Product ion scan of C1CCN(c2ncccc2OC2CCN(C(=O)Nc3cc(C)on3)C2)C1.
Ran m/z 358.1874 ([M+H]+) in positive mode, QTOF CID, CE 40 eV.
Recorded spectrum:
123.055 5 C6H7N2O+
125.035 8 C5H5N2O2+
163.087 6 C9H11N2O+
165.102 100 C9H13N2O+
234.161 15 C13H20N3O+
CCS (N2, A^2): 177.8
